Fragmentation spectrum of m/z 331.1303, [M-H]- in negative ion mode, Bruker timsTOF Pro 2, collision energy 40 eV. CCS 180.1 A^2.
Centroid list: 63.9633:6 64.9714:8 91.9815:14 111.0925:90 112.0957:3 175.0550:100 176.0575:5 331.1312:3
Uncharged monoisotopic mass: 332.1370. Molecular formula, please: C15H22F2N2O2S. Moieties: tertiary amine, sulfonamide, benzene ring, piperidine. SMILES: O=S(=O)(Cc1ccccc1)NCC1CCN(CC(F)F)CC1.
